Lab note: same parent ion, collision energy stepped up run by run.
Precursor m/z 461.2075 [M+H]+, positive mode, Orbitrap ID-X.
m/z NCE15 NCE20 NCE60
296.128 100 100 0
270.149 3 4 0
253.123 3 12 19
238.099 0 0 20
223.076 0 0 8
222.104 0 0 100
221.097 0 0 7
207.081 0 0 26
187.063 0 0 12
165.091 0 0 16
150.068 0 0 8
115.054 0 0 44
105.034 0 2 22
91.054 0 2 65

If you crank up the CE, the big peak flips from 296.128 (C18H18NO3+) to 222.104 (C16H14O+).
FRAGMENTS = 296.128 C18H18NO3+; 253.123 C17H17O2+; 238.099 C16H14O2+; 222.104 C16H14O+; 207.081 C15H11O+; 187.063 C11H9NO2+; 165.091 C10H13O2+; 115.054 C9H7+
FORMULA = C27H28N2O5
CLASS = Carboxylic acids and derivatives
SMILES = COc1cc2c(cc1OC)C(c1ccccc1)N(C(=O)NC(Cc1ccccc1)C(=O)O)CC2
